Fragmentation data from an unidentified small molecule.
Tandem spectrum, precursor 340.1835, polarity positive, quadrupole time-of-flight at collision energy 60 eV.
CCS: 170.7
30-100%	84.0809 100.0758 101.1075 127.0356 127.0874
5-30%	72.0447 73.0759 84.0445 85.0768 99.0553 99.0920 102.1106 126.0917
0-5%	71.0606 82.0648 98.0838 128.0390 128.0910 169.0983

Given [M+H]+, one obtains M = 340.1835 - 1.0073 = 339.1762 Da.
Mass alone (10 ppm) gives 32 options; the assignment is C17H23F2N3O2, error +1.2 ppm, RDBE 7.
My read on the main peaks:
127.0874 C6H11N2O+, loss of C11H13F2NO
127.0356 C7H5F2+, loss of C10H19N3O2
101.1075 C5H13N2+, loss of C12H11F2NO2
100.0758 C5H10NO+, loss of C12H14F2N2O
99.0920 C5H11N2+, loss of C12H13F2NO2
99.0553 C4H7N2O+, loss of C13H17F2NO
84.0809 C5H10N+, loss of C12H14F2N2O2
73.0759 C3H9N2+, loss of C14H15F2NO2
72.0447 C3H6NO+, loss of C14H18F2N2O
Portions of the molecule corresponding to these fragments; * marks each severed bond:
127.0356 *C(*)c1ccc(F)c(F)c1
101.1075 *N1CCCN(*)CC1
99.0920 *N1CCCN(*)CC1
Conclusion: 4-acetyl-N-[2-(3,4-difluorophenyl)propyl]-1,4-diazepane-1-carboxamide, C17H23F2N3O2, CC(=O)N1CCCN(C(=O)NCC(C)c2ccc(F)c(F)c2)CC1.
